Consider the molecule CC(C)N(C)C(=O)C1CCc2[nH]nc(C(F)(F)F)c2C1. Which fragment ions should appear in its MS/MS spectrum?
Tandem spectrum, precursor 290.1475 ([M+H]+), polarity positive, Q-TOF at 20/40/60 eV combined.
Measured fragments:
strong (>30%): 169.058 [C8H7F2N2+] 290.148 [C13H19F3N3O+] 270.142 [C13H18F2N3O+] 160.088
medium (5-30%): 143.042 [C6H5F2N2+] 208.088 [C10H11FN3O+] 180.094 171.073 [C8H9F2N2+]
Ion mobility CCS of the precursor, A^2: 161.8
